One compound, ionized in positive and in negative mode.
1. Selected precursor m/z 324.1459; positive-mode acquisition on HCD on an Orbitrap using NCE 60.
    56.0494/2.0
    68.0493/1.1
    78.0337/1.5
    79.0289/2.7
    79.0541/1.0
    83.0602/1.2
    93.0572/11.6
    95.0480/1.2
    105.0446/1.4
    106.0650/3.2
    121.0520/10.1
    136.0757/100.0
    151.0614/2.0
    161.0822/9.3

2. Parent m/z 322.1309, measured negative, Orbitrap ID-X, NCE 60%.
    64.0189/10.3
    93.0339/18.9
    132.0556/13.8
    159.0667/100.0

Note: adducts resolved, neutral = 323.1386 from 324.1459 as [M+H]+, 323.1382 from 322.1309 as [M-H]-.
FORMULA: C17H17N5O2
FRAGMENTS: from the [M+H]+ precursor, 161.0822 C8H9N4+, 136.0757 C8H10NO+, 121.0520 C7H7NO+, 106.0650 C7H8N+, 93.0572 C6H7N+
SMILES: COc1ccc(NC(=O)c2ccc3nnc(C4CC4)n3n2)c(C)c1
